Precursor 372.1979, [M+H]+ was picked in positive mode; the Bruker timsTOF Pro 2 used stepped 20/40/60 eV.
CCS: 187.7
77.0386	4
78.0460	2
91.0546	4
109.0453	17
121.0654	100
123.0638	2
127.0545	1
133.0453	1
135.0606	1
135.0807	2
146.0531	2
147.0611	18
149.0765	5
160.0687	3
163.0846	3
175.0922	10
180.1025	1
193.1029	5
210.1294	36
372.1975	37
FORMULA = C22H26FNO3
FRAGMENTS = 210.1294 C12H17FNO+, 147.0611 C10H8F+, 109.0453 C7H6F+
RDBE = 10
SMILES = COc1ccc(CCC(=O)NCC2(c3cccc(F)c3)CCOCC2)cc1
